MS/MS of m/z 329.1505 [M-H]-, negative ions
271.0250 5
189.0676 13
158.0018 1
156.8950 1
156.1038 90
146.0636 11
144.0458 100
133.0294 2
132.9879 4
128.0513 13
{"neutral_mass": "330.1580", "formula": "C18H22N2O4", "groups": "carboxylic acid; amide; lactam; benzene ring; piperidine", "smiles": "O=C(O)CCC1CCN(C(=O)CN2Cc3ccccc3C2=O)CC1", "instrument": "Bruker timsTOF Pro 2", "collision_energy": "40 eV", "ccs": "187.6"}
